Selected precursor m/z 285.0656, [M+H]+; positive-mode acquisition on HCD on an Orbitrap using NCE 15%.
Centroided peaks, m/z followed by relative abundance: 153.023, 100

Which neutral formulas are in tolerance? C10H12N4O4S (+1.4 ppm), C10H10ClFN6O (-1.9 ppm), C11H8N8S (-3.3 ppm), C12H14Cl2N4 (-4.3 ppm); 24 CHNOPSFCl formulas within 5 ppm. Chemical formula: C10H12N4O4S. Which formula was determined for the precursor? C10H13N4O4S+. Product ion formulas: 153.023 C5H5N4S+. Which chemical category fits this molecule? Nucleosides, nucleotides, and analogues / Purine nucleosides. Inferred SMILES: c1(=S)nc[nH]c2c1ncn2C1OC(CO)C(O)C1O.
